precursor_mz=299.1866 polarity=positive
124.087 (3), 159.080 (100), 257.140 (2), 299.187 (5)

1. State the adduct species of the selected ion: [M+H]+
2. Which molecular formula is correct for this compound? C17H22N4O
3. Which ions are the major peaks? 159.080 C11H11O+
4. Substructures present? amide; benzene ring
5. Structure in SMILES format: CC(C)n1cnnc1CNC(=O)c1ccc2c(c1)CCCC2
6. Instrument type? Orbitrap ID-X
7. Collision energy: NCE 30
